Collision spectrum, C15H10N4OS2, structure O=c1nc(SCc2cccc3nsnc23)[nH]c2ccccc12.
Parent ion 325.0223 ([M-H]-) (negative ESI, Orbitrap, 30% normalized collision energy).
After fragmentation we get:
(291.0345 100) | (176.0050 18) | (325.0222 13) | (57.9756 6) | (145.0409 3)
